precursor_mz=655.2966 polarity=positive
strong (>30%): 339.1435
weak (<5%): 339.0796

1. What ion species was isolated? [2M+Na]+
2. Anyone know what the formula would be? C16H20N4O3
3. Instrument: Bruker timsTOF Pro 2
4. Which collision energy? 40 eV
5. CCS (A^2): 246.8
